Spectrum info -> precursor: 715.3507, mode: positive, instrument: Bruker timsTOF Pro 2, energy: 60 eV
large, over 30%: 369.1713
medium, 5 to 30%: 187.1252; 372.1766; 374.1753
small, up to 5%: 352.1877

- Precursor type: [2M+Na]+
- What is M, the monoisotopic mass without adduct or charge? 346.1805
- Neutral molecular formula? C18H23FN4O2
- Structural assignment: CCn1c(C2CC(OC)CN2CC=Cc2ccc(F)cc2)n[nH]c1=O
